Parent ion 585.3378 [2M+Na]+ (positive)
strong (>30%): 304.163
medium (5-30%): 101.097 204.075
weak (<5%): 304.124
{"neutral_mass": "281.1739", "formula": "C14H23N3O3", "fragments": "304.163 C14H23N3NaO3+, 204.075 C8H11N3NaO2+, 101.097 C6H13O+", "rdbe": "5", "smiles": "CCC(CC)(OC)c1noc(C2CCN(C(C)=O)C2)n1", "instrument": "Bruker timsTOF Pro 2", "collision_energy": "stepped 20/40/60 eV", "ccs": "224.4"}
